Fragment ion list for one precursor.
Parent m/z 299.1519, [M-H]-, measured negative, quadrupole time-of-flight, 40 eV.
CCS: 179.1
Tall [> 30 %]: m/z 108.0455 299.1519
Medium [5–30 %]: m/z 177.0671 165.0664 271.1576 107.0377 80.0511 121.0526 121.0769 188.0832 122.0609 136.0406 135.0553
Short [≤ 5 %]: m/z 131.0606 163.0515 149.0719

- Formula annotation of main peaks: 271.1576 C15H19N4O-, 177.0671 C9H9N2O2-, 165.0664 C8H9N2O2-, 136.0406 C7H6NO2-, 122.0609 C7H8NO-, 121.0769 C7H9N2-, 108.0455 C6H6NO-, 80.0511 C5H6N-
- Which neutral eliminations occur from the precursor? CO (carbon monoxide) to 271.1576
- Provide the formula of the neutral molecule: C16H20N4O2
- How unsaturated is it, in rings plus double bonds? 9
- What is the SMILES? Cc1cc(C(=O)N(C)CC2CCc3nccn3C2)cc(O)n1
